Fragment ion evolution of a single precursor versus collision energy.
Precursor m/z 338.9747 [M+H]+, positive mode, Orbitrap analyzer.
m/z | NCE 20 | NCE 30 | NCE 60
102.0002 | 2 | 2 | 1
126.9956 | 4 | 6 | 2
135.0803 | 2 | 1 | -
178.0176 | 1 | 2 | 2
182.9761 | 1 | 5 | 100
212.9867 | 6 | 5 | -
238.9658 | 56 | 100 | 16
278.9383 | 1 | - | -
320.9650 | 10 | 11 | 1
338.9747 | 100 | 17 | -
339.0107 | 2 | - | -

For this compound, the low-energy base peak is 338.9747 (C14H9Cl2N2O2S+) and the high-energy base peak is 182.9761 (C9H5Cl2+).
Write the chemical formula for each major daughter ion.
320.9650 C14H7Cl2N2OS+; 238.9658 C11H5Cl2O2+; 182.9761 C9H5Cl2+
Give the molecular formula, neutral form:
C14H8Cl2N2O2S
2D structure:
O=C(Nc1nccs1)c1ccc(-c2ccc(Cl)cc2Cl)o1
